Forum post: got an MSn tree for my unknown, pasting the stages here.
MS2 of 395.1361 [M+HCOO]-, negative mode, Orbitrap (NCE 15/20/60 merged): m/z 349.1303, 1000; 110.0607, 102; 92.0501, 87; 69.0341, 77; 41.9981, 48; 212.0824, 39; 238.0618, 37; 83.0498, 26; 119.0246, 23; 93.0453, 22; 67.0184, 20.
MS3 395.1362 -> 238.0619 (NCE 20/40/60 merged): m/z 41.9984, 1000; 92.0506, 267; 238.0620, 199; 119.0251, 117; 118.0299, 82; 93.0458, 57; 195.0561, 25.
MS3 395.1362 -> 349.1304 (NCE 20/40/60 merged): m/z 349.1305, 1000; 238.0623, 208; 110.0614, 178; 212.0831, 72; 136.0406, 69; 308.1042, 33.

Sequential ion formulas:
C20H19N4O5- -(C7H11NO3)-> C13H8N3O2-
C20H19N4O5- -(CH2O2)-> C19H17N4O3-
1. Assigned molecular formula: C19H18N4O3
2. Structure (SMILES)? Cc1noc(C)c1CC(=O)Nc1cccc(C(=O)Nc2ccccn2)c1
